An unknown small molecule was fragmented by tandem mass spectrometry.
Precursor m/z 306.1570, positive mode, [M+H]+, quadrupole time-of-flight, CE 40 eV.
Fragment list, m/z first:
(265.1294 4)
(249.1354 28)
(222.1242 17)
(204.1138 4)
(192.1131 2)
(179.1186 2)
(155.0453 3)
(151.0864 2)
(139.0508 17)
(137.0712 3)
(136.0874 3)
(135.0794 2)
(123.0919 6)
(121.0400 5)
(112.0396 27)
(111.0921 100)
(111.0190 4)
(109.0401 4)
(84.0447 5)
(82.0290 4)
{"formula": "C14H19N5O3", "smiles": "Cc1nonc1C(=O)NC1CCOC1c1c(C)nn(C)c1C"}
